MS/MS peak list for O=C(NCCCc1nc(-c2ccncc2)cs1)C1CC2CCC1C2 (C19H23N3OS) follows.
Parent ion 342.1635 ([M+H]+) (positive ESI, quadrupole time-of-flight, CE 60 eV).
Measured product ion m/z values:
67.055 24 C5H7+
93.071 14 C7H9+
95.086 100 C7H11+
104.050 42 C7H6N+
136.022 26
159.080 24
175.033 15 C9H7N2S+
176.041 27 C9H8N2S+
186.103 22
189.049 42 C10H9N2S+
203.064 43 C11H11N2S+
Ion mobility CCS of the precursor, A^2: 186.5
